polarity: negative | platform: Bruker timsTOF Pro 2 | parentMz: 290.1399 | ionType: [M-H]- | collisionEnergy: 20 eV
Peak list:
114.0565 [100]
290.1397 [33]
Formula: C16H21NO4
Fragments: 114.0565 C5H8NO2-
Smiles: COc1ccc(CCCC(=O)N2CCCC2C(=O)O)cc1
